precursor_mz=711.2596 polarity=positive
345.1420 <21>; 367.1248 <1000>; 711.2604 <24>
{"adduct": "[2M+Na]+", "formula": "C16H19F3N2O3", "instrument": "Bruker timsTOF Pro 2", "collision_energy": "20 eV", "ccs": "248.2"}
